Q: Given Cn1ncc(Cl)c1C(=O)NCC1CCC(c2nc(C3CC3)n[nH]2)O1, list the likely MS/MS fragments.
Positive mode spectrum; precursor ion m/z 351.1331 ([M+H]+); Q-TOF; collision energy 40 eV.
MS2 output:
92.0503|3 / 107.0612|3 / 110.0722|2 / 136.0880|4 /
138.0672|5 / 143.0018|100 / 146.0724|3 / 148.0881|14 /
150.1035|5 / 160.0881|3 / 162.1040|13 / 164.1191|2 /
174.1036|75 / 192.1145|10 / 333.1232|4
CCS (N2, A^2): 179.7
